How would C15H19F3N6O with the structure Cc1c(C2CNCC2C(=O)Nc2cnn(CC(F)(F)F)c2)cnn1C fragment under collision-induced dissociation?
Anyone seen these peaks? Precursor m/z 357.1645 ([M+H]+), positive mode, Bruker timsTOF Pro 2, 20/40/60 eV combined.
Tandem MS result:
357.166/100 C15H20F3N6O+
328.139/29 C14H17F3N5O+
232.070/4 C9H9F3N3O+
192.114/38 C10H14N3O+
163.087/22 C9H11N2O+
150.103/34 C8H12N3+
148.073/4
138.103/21 C7H12N3+
135.091/19 C8H11N2+
123.092/14 C7H11N2+
121.076/12 C7H9N2+
110.022/4
109.077/76 C6H9N2+
107.061/4
97.077/4 C5H9N2+
94.064/4 C6H8N+
